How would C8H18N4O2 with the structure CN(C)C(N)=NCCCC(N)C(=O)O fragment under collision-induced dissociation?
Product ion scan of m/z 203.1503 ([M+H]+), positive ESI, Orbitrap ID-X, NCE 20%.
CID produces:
minor [below 5%]: [71.0603 [C3H7N2+] 72.0807 [C4H10N+] 115.0866 [C5H11N2O+]]
intermediate [5-30%]: [70.0651 [C4H8N+] 158.0926 [C6H12N3O2+] 158.1289 [C7H16N3O+]]
dominant [above 30% of base peak]: [46.0652 [C2H8N+] 88.0869 [C3H10N3+] 116.0706 [C5H10NO2+] 203.1505 [C8H19N4O2+]]
